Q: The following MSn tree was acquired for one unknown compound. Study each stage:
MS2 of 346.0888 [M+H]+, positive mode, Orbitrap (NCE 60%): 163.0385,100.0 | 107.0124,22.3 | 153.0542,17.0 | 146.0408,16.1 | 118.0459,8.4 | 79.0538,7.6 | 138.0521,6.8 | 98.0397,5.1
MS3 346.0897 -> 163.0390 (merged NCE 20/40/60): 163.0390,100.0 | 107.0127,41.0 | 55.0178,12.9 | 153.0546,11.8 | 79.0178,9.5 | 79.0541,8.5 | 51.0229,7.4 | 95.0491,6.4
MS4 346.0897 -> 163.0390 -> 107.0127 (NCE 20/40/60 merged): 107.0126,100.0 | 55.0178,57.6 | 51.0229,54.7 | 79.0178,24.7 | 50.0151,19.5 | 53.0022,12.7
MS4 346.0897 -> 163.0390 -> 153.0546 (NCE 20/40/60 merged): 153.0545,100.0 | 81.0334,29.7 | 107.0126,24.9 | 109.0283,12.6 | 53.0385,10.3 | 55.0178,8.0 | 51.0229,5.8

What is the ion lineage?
C15H15F3NO5+ -(C6H8F3NO2)-> C9H7O3+ -(C3H4O)-> C6H3O2+
Assigned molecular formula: C15H14F3NO5
Resolved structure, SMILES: O=C(c1ccc2c(c1)OCCO2)N1CCC(C(=O)O)(C(F)(F)F)C1
What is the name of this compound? 1-(2,3-dihydro-1,4-benzodioxine-6-carbonyl)-3-(trifluoromethyl)pyrrolidine-3-carboxylic acid
